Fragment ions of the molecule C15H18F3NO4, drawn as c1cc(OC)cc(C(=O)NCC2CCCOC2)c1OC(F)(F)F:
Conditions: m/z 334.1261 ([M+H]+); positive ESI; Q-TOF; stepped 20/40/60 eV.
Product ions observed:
77.039 / 9 C6H5+ | 95.030 / 14 | 97.045 / 4 | 110.017 / 15
125.040 / 15 | 153.036 / 29 | 219.028 / 97 C9H6F3O3+ | 334.127 / 100 C15H19F3NO4+
